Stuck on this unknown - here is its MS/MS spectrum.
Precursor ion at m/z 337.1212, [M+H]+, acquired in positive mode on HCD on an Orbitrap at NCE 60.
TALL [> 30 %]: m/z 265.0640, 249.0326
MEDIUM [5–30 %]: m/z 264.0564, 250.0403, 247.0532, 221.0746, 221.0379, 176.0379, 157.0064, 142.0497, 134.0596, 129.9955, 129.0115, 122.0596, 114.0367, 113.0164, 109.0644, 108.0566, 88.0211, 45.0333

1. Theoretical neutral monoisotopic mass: 336.1144
2. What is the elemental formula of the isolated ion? C16H21N2O4S+
3. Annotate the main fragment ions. 265.0640 C12H13N2O3S+, 247.0532 C12H11N2O2S+, 221.0746 C11H13N2OS+
4. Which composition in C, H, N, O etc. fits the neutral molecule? C16H20N2O4S
5. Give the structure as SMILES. CCOC(=O)c1sc(=Nc2ccc(OC)cc2)n(CCO)c1C
